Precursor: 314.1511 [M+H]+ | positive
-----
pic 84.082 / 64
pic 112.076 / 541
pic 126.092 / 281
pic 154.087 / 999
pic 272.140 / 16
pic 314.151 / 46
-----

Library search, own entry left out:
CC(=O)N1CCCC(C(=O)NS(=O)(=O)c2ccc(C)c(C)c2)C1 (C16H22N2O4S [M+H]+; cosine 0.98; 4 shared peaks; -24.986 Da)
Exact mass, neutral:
313.1426
Which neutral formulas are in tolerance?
C14H20FN3O4 (+0.1 ppm), C14H26ClF2NS (-1.4 ppm), C17H19N3O3 (+3.8 ppm), C13H23F3NO2P (+6.3 ppm), C10H16FN9O2 (+8.7 ppm); 34 CHNOPSFCl formulas within 10 ppm
Anyone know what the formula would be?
C17H19N3O3
Fragment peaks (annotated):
126.092 C7H12NO+; 112.076 C6H10NO+; 84.082 C5H10N+
Output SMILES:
CC(=O)N1CCCC(c2nc(-c3ccc4c(c3)CCO4)no2)C1
Instrument:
Bruker timsTOF Pro 2
Collision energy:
20 eV
